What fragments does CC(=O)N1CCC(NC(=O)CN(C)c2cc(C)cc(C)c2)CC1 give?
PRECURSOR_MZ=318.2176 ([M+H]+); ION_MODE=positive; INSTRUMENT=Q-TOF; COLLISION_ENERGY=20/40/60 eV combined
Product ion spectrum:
BEGIN PEAKS
148.113:1000
318.218:207
133.089:104
105.070:61
132.081:48
91.054:27
118.066:23
79.054:21
END PEAKS
